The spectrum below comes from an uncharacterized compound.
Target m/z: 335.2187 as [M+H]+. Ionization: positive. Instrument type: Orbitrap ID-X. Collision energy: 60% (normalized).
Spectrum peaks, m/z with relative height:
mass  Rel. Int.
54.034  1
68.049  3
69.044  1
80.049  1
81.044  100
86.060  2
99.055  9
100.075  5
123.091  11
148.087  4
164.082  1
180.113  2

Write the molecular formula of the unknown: C16H26N6O2
Tentative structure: CCn1c(C2CC(OC)CN2Cc2ccnn2C(C)C)n[nH]c1=O
